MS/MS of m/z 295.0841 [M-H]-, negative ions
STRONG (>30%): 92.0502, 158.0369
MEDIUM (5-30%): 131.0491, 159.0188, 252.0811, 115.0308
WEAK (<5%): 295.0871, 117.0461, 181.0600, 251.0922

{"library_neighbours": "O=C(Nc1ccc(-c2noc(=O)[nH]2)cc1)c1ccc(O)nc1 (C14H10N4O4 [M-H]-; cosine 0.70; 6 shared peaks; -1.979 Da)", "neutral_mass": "296.0909", "formula": "C15H12N4O3", "precursor_ion": "C15H11N4O3-", "rdbe": "12", "smiles": "Cc1ccc(C(=O)Nc2ccc(-c3noc(=O)[nH]3)cc2)cn1", "instrument": "Bruker timsTOF Pro 2", "collision_energy": "40 eV", "ccs": "177.5"}
